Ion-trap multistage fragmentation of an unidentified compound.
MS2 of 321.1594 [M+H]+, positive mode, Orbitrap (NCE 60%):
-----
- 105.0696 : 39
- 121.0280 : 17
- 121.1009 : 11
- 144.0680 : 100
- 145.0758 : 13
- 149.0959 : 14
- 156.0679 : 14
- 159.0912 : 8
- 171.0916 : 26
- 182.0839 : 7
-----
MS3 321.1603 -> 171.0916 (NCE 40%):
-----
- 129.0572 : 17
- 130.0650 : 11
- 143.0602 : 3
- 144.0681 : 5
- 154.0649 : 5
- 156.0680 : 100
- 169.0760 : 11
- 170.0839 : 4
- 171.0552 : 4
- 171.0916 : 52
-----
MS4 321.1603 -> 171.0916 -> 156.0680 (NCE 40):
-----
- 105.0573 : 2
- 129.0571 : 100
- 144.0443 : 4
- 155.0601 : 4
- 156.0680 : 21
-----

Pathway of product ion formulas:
C20H21N2O2+ -(C9H10O2)-> C11H11N2+ -(CH3)-> C10H8N2+
{"formula": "C20H20N2O2", "smiles": "Cc1ccc(OC(C)C(=O)Nc2cccc3cccnc23)c(C)c1"}
